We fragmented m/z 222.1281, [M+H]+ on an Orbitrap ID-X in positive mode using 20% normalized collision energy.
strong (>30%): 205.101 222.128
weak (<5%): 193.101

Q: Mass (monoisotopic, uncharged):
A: 221.1204
Q: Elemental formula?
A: C16H15N
Q: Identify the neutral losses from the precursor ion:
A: H3N (ammonia) to 205.101
Q: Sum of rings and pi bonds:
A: 10
Q: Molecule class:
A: Benzenoids > Dibenzocycloheptenes
Q: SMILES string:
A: c12ccccc1C1Cc3ccccc3C2(C)N1
